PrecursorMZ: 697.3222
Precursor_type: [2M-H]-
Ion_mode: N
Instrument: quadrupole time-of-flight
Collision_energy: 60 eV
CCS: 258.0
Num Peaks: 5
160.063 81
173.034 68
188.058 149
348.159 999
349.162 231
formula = C18H19N7O
smiles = CN(CC(=O)NCCc1c[nH]c2ccccc12)c1ncnc2nc[nH]c12
